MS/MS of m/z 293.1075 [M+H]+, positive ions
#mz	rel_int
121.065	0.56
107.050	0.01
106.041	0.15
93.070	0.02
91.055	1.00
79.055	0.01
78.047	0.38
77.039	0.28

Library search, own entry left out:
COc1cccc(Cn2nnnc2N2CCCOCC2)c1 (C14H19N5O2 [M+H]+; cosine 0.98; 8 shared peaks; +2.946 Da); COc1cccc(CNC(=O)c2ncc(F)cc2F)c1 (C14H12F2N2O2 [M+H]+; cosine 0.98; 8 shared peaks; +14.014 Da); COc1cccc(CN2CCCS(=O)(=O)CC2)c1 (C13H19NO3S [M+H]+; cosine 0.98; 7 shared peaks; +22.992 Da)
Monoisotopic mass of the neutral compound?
292.0994
Formulas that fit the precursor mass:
C7H15F3N4O5 (+2.6 ppm), C13H16N4O2S (+2.8 ppm), C12H18ClF5 (-5.1 ppm), C15H17ClN2O2 (+8.1 ppm); 39 CHNOPSFCl formulas within 10 ppm
Neutral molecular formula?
C13H16N4O2S
Signature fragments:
91.055 = benzyl/tropylium, 77.039 = phenyl
Give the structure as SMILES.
COc1cccc(CSc2nnc(C)n2CC(N)=O)c1
Which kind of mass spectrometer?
Bruker timsTOF Pro 2
Energy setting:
60 eV
Collision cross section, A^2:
163.8
